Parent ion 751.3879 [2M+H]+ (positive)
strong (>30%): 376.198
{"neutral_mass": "375.1907", "formula": "C18H25N5O4", "fragments": "376.198 C18H26N5O4+", "instrument": "Bruker timsTOF Pro 2", "collision_energy": "20 eV", "ccs": "254.4"}
